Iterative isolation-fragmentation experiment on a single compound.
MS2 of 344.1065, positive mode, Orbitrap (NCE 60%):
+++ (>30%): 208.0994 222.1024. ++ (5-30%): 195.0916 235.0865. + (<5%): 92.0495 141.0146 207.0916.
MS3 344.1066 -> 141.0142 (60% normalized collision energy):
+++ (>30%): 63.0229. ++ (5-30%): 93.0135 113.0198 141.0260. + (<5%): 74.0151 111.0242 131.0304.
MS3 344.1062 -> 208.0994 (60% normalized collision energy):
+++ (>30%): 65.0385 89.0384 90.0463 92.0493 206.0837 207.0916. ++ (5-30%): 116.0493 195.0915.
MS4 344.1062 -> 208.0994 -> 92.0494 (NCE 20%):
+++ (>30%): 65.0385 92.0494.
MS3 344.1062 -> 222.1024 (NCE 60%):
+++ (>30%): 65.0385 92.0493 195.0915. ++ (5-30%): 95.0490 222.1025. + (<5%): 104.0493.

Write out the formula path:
C17H18N3O3S+ -(C3H6O3S)-> C14H12N3+
So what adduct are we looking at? [M+H]+
Formula: C17H17N3O3S
Canonical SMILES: O=S(C)(=O)CC(=O)NCc1ccc(-n2cnc3ccccc32)cc1
